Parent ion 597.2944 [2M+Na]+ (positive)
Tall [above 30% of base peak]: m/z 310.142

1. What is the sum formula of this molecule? C17H21NO3
2. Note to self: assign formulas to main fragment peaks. 310.142 C17H21NNaO3+
3. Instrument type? Bruker timsTOF Pro 2
4. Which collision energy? 20 eV
5. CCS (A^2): 240.6
